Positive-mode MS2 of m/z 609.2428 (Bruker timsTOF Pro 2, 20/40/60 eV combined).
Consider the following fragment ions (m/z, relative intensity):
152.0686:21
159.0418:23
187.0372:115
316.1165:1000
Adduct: [2M+Na]+
Formula: C15H19NO5
Precursor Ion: C30H38N2NaO10+
Fragments: 316.1165 C15H19NNaO5+; 187.0372 C9H8NaO3+
Groups: carboxylic acid, amide, methoxy, benzene ring
Smiles: COc1ccc(C(NC(=O)C2CCCOC2)C(=O)O)cc1
